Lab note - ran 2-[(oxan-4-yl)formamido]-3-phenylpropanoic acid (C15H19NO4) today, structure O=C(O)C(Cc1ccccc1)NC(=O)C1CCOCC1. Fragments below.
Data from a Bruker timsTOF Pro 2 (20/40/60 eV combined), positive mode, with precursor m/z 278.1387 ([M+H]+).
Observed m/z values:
MZ  intensity
67.0544  52
77.0381  57
85.0650  325
103.0546  197
113.0603  80
120.0812  999
166.0872  496
232.1324  110
278.1394  101
